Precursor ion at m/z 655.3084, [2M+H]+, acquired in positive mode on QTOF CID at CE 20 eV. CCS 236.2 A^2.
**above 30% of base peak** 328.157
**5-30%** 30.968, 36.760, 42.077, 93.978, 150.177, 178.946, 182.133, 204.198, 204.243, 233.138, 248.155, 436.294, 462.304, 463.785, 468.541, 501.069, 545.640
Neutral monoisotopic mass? 327.1495
Which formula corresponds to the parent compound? C17H18FN5O
Predicted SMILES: CCn1cc(CN(C)C(=O)c2c[nH]nc2-c2ccccc2F)cn1
